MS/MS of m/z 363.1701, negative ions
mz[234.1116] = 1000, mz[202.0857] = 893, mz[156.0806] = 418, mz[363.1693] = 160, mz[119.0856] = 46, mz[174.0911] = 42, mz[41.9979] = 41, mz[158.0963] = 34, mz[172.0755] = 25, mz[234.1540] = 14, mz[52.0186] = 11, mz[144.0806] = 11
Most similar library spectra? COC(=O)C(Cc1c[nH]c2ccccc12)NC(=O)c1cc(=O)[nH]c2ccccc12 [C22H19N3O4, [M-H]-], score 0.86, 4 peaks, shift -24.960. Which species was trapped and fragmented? [M-H]-. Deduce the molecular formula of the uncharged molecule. C22H24N2O3. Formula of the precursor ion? C22H23N2O3-. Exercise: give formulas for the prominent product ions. 234.1116 C13H16NO3-; 202.0857 C12H12NO2-; 174.0911 C11H12NO-; 158.0963 C11H12N-; 156.0806 C11H10N-; 119.0856 C9H11-; 41.9979 CNO-. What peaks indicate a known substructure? 41.9979 = cyanate. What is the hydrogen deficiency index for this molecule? 12. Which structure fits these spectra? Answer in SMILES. COC(=O)C(Cc1c[nH]c2ccccc12)NC(=O)c1c(C)cc(C)cc1C. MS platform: Orbitrap ID-X. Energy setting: stepped or merged NCE 15/20/60.
